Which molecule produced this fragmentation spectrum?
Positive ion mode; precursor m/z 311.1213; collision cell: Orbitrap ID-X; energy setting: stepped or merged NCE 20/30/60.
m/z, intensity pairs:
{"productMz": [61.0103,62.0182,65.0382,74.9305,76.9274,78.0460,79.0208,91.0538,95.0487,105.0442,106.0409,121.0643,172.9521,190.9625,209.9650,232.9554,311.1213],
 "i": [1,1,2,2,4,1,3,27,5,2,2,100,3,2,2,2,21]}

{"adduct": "[M+H]+", "formula": "C18H18N2OS", "groups": "methoxy; nitrile; thioether; benzene ring; pyridine", "name": "2-[(3-methoxybenzyl)sulfanyl]-5,6,7,8-tetrahydro-3-quinolinecarbonitrile", "smiles": "COc1cccc(CSc2nc3c(cc2C#N)CCCC3)c1"}
